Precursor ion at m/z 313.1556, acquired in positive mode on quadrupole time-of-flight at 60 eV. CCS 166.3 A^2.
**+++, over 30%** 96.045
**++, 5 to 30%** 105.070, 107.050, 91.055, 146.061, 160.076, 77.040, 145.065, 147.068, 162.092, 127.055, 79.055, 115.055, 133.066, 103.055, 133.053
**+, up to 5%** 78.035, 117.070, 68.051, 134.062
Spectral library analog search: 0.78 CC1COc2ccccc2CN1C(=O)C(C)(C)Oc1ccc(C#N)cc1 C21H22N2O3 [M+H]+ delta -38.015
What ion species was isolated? [M+H]+
What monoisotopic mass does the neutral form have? 312.1474
Elemental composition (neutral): C18H20N2O3
Peak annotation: 146.061 C9H8NO+, 107.050 C7H7O+, 105.070 C8H9+, 96.045 C5H6NO+, 91.055 C7H7+
Molecular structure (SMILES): C(C)(Oc1cccnc1)C(=O)N1Cc2ccccc2OCC1C
